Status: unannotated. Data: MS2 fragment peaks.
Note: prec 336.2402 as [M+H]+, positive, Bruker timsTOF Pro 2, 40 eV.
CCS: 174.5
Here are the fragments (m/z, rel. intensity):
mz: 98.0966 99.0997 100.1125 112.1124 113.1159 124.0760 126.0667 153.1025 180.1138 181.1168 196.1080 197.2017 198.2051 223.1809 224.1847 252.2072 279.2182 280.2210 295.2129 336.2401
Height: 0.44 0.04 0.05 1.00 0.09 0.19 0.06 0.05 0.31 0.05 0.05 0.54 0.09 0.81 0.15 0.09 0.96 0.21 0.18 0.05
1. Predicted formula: C17H29N5O2
2. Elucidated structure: Cc1nonc1CNC(=O)N1CCCC(CN2CCC(C)CC2)C1
